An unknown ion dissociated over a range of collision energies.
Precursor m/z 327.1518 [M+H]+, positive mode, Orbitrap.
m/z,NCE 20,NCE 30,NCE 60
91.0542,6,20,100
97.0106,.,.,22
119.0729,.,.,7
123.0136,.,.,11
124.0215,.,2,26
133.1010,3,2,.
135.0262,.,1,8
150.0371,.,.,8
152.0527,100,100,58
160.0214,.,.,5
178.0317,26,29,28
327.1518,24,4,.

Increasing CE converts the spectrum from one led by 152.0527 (C8H10NS+) to one led by 91.0542 (C7H7+).
1. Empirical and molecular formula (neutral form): C19H22N2OS
2. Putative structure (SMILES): CCn1c(C(=O)NC(C)CCc2ccccc2)cc2sccc21
3. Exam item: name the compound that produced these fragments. 4-ETHYL-N-(4-PHENYLBUTAN-2-YL)-4H-THIENO[3,2-B]PYRROLE-5-CARBOXAMIDE
